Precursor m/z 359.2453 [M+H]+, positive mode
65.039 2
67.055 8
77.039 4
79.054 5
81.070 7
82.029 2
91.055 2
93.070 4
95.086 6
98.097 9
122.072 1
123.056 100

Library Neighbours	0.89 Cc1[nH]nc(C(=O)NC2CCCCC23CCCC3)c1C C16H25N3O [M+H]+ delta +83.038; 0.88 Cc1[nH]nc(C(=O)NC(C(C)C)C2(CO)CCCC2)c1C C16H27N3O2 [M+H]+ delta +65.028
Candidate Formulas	C10H31FN10OS (-1.9 ppm), C11H32FN8O2P (+2.9 ppm), C20H30N4O2 (+3.2 ppm); 21 CHNOPSFCl formulas within 10 ppm
Formula	C20H30N4O2
Fragments	123.056 C6H7N2O+; 98.097 C6H12N+; 95.086 C7H11+; 93.070 C7H9+; 81.070 C6H9+; 79.054 C6H7+; 77.039 C6H5+; 67.055 C5H7+
Rdbe	8
Groups	amide; piperidine; pyrazole
Smiles	Cc1nn(C)cc1C(=O)NC1(C)CCCN(C(=O)C2(C3CCC3)CC2)C1
Instrument	Bruker timsTOF Pro 2
Collision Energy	60 eV
Ccs	186.2
